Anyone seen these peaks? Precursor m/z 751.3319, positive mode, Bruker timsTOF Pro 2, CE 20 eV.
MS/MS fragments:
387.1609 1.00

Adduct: [2M+Na]+
Neutral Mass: 364.1711
Formula: C18H22F2N4O2
Rdbe: 9
